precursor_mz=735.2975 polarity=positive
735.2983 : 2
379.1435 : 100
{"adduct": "[2M+Na]+", "formula": "C20H21FN2O3", "precursor_ion": "C40H42F2N4NaO6+", "instrument": "Bruker timsTOF Pro 2", "collision_energy": "20 eV", "ccs": "266.0"}
